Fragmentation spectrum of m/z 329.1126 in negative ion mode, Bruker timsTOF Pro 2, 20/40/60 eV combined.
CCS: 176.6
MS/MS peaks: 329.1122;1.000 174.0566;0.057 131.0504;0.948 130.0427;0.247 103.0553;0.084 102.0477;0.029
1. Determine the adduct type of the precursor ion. [M-H]-
2. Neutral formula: C15H17F3N2O3
3. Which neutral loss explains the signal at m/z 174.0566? C5H8F3NO
4. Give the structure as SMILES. COC1(C(F)(F)F)CN(C(=O)NC2CCc3c(O)cccc32)C1
